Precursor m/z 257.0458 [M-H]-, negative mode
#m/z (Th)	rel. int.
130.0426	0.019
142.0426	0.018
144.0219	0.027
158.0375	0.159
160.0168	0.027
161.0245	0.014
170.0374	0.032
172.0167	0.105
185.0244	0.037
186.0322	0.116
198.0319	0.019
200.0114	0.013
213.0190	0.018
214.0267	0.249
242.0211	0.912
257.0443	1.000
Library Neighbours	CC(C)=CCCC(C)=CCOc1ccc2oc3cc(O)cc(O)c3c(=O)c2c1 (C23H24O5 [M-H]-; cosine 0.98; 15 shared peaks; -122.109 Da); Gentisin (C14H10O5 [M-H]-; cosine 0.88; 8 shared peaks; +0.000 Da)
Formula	C14H10O5
Precursor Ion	C14H9O5-
Fragments	242.0211 C13H6O5-; 214.0267 C12H6O4-
Class	1-benzopyrans
Smiles	COc1cc(O)cc2oc3cc(O)ccc3c(=O)c12
Instrument	Orbitrap ID-X
Collision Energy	NCE 20/45/60 merged
